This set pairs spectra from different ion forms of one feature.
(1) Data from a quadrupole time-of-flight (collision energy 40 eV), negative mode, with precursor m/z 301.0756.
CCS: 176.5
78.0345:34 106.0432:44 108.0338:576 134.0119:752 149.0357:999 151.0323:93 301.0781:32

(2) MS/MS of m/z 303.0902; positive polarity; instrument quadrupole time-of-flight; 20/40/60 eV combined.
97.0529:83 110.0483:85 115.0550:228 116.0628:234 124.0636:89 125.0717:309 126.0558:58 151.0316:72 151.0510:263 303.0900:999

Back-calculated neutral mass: 302.0829 from 301.0756 as [M-H]-; 302.0829 from 303.0902 as [M+H]+.
FORMULA: C16H15ClN2O2
FRAGMENTS: from the [M+H]+ precursor, 151.0510 C7H7N2O2+; 125.0717 C6H9N2O+; 124.0636 C6H8N2O+; 116.0628 C9H8+; 115.0550 C9H7+
SMILES: Cn1cc(NC(=O)C2(c3cccc(Cl)c3)CC2)ccc1=O
